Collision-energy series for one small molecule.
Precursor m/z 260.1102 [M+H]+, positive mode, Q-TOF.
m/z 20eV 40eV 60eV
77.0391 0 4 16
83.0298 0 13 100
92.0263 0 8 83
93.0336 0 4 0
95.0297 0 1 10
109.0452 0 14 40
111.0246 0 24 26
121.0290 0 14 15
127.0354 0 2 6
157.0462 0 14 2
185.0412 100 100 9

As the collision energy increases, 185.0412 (C9H7F2O2+) gives way to 83.0298 (C2H5F2O+) as the dominant ion.
FRAGMENTS	185.0412 C9H7F2O2+, 157.0462 C8H7F2O+, 121.0290 C7H5O2+, 109.0452 C7H6F+, 83.0298 C2H5F2O+, 77.0391 C6H5+
FORMULA	C12H15F2NO3
SMILES	CC(O)CNC(=O)c1ccc(OCC(F)F)cc1
